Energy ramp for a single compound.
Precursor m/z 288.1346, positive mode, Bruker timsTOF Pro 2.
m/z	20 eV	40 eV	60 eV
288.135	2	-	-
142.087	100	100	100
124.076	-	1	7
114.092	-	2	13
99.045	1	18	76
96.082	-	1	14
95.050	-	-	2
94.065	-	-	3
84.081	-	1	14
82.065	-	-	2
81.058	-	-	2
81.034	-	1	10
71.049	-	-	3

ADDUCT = [M+H]+
FRAGMENTS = 142.087 C7H12NO2+, 114.092 C6H12NO+, 99.045 C5H7O2+, 96.082 C6H10N+, 84.081 C5H10N+
FORMULA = C15H17N3O3
SMILES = O=C(O)C1CCCN(Cc2nc(-c3ccccc3)no2)C1
